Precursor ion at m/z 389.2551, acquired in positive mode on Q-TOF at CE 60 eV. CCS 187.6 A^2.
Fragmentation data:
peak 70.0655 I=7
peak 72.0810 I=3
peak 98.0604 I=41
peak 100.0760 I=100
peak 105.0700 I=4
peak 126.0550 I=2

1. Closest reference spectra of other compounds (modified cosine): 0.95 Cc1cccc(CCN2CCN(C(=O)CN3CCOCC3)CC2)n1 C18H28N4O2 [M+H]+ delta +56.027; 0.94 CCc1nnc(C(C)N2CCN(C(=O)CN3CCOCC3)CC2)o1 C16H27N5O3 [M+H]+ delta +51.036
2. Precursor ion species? [M+H]+
3. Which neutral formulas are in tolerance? C21H32N4O3 (+1.0 ppm), C15H33N8O2P (+3.6 ppm), C21H35ClF2N2 (+5.5 ppm); 32 CHNOPSFCl formulas within 10 ppm
4. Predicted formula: C21H32N4O3
5. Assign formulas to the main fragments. 105.0700 C8H9+; 100.0760 C5H10NO+; 98.0604 C5H8NO+; 72.0810 C4H10N+; 70.0655 C4H8N+
6. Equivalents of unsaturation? 8
7. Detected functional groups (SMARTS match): amide; tertiary amine; benzene ring; piperazine; morpholine
8. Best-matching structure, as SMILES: CC(NC(=O)CCN1CCN(C(=O)CN2CCOCC2)CC1)c1ccccc1
